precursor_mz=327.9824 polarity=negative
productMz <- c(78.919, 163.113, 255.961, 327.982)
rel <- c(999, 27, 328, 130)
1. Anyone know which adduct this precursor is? [M-H]-
2. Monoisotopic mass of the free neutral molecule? 328.9899
3. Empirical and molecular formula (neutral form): C12H12BrNO5
4. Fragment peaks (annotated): 255.961 C9H7BrNO3-; 78.919 Br-
5. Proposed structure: C(=O)(O)CCN(C)C(=O)c1cc2c(cc1Br)OCO2
6. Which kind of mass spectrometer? Bruker timsTOF Pro 2
7. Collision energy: 20/40/60 eV combined
8. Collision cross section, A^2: 170.2
